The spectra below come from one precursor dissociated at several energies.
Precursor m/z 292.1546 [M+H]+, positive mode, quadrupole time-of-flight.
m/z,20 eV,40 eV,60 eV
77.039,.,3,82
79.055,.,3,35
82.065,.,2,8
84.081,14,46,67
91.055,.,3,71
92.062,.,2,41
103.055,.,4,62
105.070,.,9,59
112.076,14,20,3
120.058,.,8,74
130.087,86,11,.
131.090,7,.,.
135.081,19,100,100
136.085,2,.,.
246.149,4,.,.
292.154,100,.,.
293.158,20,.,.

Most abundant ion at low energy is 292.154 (C16H22NO4+); at high energy it is 135.081 (C9H11O+).
- Can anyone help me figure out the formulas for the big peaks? 135.081 C9H11O+; 130.087 C6H12NO2+; 120.058 C8H8O+; 112.076 C6H10NO+; 105.070 C8H9+; 103.055 C8H7+; 92.062 C7H8+; 91.055 C7H7+
- Predicted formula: C16H21NO4
- Elucidated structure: COc1cc(CC(=O)N2CCC(C)(C(=O)O)C2)ccc1C
